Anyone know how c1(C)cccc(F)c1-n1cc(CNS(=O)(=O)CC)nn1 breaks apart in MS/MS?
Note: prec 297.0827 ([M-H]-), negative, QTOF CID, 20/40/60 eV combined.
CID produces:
78.974 [100] = HNO2S-,
79.981 [172] = H2NO2S-,
93.002 [43] = C2H5O2S-,
108.013 [1000] = C2H6NO2S-,
113.025 [20],
128.050 [246],
147.049 [630],
148.056 [887],
154.053 [28] = C10H6N2-,
155.061 [101] = C10H7N2-,
157.076 [27],
175.067 [95],
176.066 [74],
183.067 [46] = C10H7N4-,
269.077 [25]
Ion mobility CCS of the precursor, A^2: 170.9
